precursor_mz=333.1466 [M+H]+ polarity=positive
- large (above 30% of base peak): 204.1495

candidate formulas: C14H27ClF2O2S (+1.5 ppm), C17H21ClN4O (-3.2 ppm), C8H22F2N8S2 (+4.9 ppm); 32 CHNOPSFCl formulas within 5 ppm
formula: C17H21ClN4O
precursor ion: C17H22ClN4O+
groups: pyridine, piperidine, pyrimidine, aryl chloride
smiles: CCc1cnc(N2CCC(COc3ccncc3Cl)CC2)nc1
instrument: Orbitrap ID-X
collision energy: 20% (normalized)
